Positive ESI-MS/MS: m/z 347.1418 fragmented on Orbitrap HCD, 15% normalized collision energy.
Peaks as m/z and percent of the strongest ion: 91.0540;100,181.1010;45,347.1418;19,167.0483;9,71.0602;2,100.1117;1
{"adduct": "[M+H]+", "formula": "C18H22N2O3S", "groups": "amide; sulfonamide; benzene ring", "smiles": "CN(Cc1ccccc1)C(=O)CN(Cc1ccccc1)S(C)(=O)=O"}
